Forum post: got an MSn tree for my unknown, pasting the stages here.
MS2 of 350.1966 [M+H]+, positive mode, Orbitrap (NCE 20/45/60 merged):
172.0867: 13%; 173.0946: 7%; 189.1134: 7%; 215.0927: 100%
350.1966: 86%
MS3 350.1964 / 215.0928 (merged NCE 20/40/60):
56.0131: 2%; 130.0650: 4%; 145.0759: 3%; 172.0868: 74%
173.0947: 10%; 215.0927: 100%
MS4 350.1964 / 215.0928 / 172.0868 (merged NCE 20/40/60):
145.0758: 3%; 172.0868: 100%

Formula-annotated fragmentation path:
C20H24N5O+, minus C9H13N gives C11H11N4O+, minus CHNO gives C10H10N3+
Formula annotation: C20H23N5O. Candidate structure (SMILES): Cn1nc(-c2cccnc2)cc1CNC(=O)NCCCc1ccccc1.
